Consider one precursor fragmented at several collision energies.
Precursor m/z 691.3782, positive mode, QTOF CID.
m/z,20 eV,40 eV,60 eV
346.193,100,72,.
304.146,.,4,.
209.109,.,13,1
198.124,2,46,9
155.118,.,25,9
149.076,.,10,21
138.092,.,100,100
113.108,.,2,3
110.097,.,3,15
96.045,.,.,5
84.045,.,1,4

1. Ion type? [2M+H]+
2. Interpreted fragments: 209.109 C11H14FN2O+; 198.124 C9H16N3O2+; 155.118 C8H15N2O+; 149.076 C10H10F+; 110.097 C7H12N+
3. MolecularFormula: C19H24FN3O2
4. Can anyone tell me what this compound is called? 3-[1-(3-fluorophenyl)cyclobutyl]-1-[1-(2-methylcyclopropyl)-5-oxopyrrolidin-3-yl]urea
5. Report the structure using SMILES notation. CC1CC1N1CC(NC(=O)NC2(c3cccc(F)c3)CCC2)CC1=O
